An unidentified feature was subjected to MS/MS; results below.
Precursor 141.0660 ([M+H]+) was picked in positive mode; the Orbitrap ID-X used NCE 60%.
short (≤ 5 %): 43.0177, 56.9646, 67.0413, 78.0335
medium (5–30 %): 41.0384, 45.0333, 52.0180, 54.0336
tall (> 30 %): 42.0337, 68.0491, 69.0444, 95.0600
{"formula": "C6H8N2O2", "smiles": "C(=O)(O)C(C)n1cccn1"}
